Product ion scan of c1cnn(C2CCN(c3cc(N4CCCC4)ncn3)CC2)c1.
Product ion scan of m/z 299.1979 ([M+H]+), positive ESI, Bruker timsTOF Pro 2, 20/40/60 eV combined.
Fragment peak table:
Intense [>30%]	177.1140 231.1614 299.1998
Moderate [5-30%]	135.0680
Faint [<5%]	121.0766 175.0988 203.1301
Collision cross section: 175.3
